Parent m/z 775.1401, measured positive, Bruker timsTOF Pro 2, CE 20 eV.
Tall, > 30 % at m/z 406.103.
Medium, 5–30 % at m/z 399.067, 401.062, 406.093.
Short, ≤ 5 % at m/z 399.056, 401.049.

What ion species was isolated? [2M+Na]+. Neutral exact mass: 376.0745. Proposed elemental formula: C19H18Cl2N2O2. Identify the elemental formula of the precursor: C38H36Cl4N4NaO4+.
